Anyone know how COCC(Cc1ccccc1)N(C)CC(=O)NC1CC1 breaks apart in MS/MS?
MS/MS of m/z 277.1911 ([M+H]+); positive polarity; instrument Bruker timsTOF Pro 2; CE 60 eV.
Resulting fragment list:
strong (>30%): 91.0549 [C7H7+]
medium (5-30%): 115.0548 [C9H7+] 117.0706 [C9H9+]
CCS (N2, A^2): 165.3
